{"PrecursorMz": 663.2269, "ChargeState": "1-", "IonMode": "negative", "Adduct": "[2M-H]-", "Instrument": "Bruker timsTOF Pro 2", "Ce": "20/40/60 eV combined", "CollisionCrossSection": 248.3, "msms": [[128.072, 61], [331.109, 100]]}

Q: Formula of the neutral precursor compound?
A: C17H17FN2O4
Q: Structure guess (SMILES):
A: O=C(O)C1CCN(C(=O)Cc2coc(-c3ccc(F)cc3)n2)CC1
